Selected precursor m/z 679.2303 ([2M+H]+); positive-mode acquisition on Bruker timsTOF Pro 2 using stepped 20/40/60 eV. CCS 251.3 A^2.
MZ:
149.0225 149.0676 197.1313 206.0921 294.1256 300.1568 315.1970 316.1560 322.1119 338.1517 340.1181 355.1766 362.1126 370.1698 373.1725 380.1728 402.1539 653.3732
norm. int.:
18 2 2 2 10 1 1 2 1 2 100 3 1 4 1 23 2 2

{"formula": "C19H17NO5", "smiles": "O=C(O)C1CN(C(=O)c2cccc3c2OCO3)CC1c1ccccc1"}
